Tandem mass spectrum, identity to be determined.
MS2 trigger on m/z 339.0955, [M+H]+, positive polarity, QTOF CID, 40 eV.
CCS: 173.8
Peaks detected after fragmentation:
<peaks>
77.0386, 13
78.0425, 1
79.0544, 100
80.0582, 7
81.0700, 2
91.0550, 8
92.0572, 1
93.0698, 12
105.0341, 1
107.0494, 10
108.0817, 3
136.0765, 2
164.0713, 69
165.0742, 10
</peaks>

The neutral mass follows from [M+H]+ as 339.0955 - 1.0073 = 338.0882 Da.
Mass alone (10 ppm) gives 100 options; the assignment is C16H13F3N2O3, error +1.2 ppm, RDBE 10.
Which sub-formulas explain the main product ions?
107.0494 C7H7O+, loss of C9H7F3N2O2
93.0698 C7H9+, loss of C9H5F3N2O3
79.0544 C6H7+, loss of C10H7F3N2O3
77.0386 C6H5+, loss of C10H9F3N2O3; phenyl
The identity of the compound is O=C(CN1C(=O)C2CC=CCC2C1=O)Nc1ccc(F)c(F)c1F, formula C16H13F3N2O3.
